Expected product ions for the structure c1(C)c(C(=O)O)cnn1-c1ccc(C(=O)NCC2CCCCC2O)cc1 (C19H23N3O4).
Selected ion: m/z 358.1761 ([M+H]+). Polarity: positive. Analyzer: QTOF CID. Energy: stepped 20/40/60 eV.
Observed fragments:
**large (> 30 %)** 229.0618 [C12H9N2O3+]; 340.1667 [C19H22N3O3+]
**medium (5–30 %)** 95.0864 [C7H11+]; 155.0612 [C10H7N2+]; 201.0667 [C11H9N2O2+]; 246.0880 [C12H12N3O3+]; 358.1769 [C19H24N3O4+]
**small (≤ 5 %)** 118.0532; 128.0502 [C9H6N+]; 156.0690 [C10H8N2+]; 203.0825 [C11H11N2O2+]
